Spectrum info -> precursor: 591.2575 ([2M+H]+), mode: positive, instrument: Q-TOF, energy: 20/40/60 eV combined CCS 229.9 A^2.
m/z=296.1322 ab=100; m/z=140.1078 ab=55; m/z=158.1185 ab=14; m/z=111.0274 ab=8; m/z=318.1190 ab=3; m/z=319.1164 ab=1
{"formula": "C15H21NO3S", "fragments": "296.1322 C15H22NO3S+; 158.1185 C8H16NO2+; 140.1078 C8H14NO+; 111.0274 C6H7S+", "rdbe": "6", "groups": "carboxylic acid, amide, piperidine, thiophene", "smiles": "Cc1ccc(CC(=O)N2CCCCC2CCC(=O)O)s1"}
